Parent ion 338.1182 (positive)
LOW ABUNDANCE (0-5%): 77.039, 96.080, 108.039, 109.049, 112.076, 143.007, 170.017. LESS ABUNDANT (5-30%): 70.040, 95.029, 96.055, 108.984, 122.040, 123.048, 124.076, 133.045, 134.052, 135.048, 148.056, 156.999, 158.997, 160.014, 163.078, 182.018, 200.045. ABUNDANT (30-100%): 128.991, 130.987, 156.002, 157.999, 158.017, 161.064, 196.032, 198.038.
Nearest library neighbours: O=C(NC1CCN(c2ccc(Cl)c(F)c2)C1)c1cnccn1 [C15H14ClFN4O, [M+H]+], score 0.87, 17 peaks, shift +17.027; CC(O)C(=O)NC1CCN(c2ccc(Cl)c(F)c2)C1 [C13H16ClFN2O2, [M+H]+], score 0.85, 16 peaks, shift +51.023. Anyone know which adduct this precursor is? [M+H]+. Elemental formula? C15H17ClFN5O. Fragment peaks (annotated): 196.032 C10H8ClFN+; 161.064 C10H8FN+; 158.017 C7H6ClFN+; 156.002 C7H4ClFN+; 148.056 C9H7FN+; 135.048 C8H6FN+; 128.991 C6H3ClF+; 70.040 C2H4N3+. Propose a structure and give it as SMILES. n1(C(C)C(=O)NC2CCN(c3ccc(Cl)c(F)c3)C2)cncn1. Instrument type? Bruker timsTOF Pro 2. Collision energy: 60 eV. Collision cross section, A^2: 179.6.
